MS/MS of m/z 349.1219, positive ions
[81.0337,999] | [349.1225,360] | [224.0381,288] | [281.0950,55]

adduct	[M+H]+
neutral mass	348.1144
formula	C17H20N2O4S
smiles	CCN(Cc1ccoc1)S(=O)(=O)c1ccc2c(c1)C(C)(C)C(=O)N2
name	N-ethyl-N-[(furan-3-yl)methyl]-3,3-dimethyl-2-oxo-2,3-dihydro-1H-indole-5-sulfonamide
instrument	Bruker timsTOF Pro 2
collision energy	20 eV
ccs	181.1
